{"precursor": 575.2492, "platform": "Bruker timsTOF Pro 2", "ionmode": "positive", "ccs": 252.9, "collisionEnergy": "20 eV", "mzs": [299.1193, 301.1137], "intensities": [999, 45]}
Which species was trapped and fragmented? [2M+Na]+. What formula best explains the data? C15H20N2OS. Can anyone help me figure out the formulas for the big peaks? 299.1193 C15H20N2NaOS+.
